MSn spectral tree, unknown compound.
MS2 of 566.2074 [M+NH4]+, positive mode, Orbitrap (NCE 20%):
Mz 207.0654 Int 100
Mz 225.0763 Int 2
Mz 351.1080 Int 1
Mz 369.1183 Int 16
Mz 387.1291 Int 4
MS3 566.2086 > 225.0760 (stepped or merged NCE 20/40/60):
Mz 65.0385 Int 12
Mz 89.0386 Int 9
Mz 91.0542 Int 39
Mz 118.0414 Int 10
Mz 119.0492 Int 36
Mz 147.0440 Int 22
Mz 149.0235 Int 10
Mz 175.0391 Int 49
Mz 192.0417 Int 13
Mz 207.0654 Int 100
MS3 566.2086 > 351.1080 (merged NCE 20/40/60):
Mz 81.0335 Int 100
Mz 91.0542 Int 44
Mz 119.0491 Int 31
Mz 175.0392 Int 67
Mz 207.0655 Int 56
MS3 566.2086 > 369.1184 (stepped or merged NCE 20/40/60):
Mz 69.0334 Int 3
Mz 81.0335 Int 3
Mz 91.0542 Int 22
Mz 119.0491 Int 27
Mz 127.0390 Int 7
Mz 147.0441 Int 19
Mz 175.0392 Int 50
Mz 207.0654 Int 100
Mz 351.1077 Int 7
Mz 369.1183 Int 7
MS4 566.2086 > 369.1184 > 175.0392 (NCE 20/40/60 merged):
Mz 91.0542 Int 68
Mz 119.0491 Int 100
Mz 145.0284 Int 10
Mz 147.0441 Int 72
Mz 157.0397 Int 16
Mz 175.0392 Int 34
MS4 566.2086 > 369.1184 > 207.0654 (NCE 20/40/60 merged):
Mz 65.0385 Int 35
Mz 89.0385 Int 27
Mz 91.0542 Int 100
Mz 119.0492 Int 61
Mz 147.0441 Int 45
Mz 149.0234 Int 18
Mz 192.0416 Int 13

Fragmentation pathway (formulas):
C23H36NO15+ -(C12H23NO10)-> C11H13O5+
C23H36NO15+ -(C6H17NO7)-> C17H19O8+
C23H36NO15+ -(C6H15NO6)-> C17H21O9+ -(C7H14O6)-> C10H7O3+
C23H36NO15+ -(C6H15NO6)-> C17H21O9+ -(C6H10O5)-> C11H11O4+
Q: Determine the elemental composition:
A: C23H32O15
Q: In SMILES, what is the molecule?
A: COc1cc(C=CC(=O)OCC2OC(OC3(CO)OC(CO)C(O)C3O)C(O)C(O)C2O)cc(OC)c1O
Q: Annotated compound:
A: Sibiricose A1
